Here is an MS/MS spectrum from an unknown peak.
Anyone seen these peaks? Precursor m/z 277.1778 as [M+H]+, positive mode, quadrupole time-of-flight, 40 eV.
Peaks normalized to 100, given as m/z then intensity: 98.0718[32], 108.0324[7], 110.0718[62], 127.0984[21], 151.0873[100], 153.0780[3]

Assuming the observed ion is [M+H]+, M is 277.1778 - 1.0073 = 276.1705 Da.
10 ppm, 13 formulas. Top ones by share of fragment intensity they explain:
C10H21FN6O2 -1.7 ppm, 100%
C13H20N6O +2.4 ppm, 100%
C11H25N4O2P -3.6 ppm, 55%
Tied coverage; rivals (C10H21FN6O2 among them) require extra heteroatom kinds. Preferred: C13H20N6O, +2.4 ppm, RDBE 7.
Annotated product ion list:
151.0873 C8H11N2O+, loss of C5H10N4
127.0984 C5H11N4+, loss of C8H10N2O
110.0718 C5H8N3+, loss of C8H13N3O
98.0718 C4H8N3+, loss of C9H13N3O
Structural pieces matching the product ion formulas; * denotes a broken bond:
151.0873 *C(=O)c1cc(CC(C)C)n[nH]1
127.0984 *NCc1nnc(C)n1C
110.0718 *Cc1nnc(C)n1C
98.0718 *c1nnc(C)n1C
All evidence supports C13H20N6O with the connectivity c1c(CC(C)C)n[nH]c1C(=O)NCc1nnc(C)n1C.
